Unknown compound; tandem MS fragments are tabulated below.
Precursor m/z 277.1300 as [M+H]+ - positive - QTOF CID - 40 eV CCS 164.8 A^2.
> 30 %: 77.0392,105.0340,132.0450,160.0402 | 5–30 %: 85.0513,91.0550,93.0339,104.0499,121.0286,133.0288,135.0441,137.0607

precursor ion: C13H17N4O3+
formula: C13H16N4O3
groups: ester; methoxy; benzene ring
name: methyl 3-[(1-propyl-1H-1,2,3,4-tetrazol-5-yl)methoxy]benzoate
smiles: CCCn1nnnc1COc1cccc(C(=O)OC)c1
